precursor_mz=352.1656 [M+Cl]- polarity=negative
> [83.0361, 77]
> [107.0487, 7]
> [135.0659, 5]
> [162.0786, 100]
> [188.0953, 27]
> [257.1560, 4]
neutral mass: 317.1964
candidate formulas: C15H23N7O (-0.7 ppm), C15H31N3S2 (+0.8 ppm), C12H24FN7O2 (-4.3 ppm), C14H27F4NO2 (-5.0 ppm), C13H28N5O2P (-5.9 ppm); 15 CHNOPSFCl formulas within 10 ppm
formula: C15H23N7O
fragments: 162.0786 C7H8N5-; 135.0659 C6H7N4-; 107.0487 C7H7O-
smiles: CNC(=O)CN1CCC(Nc2cc(CC)nc3ncnn23)CC1
instrument: Bruker timsTOF Pro 2
collision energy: 60 eV
ccs: 188.4
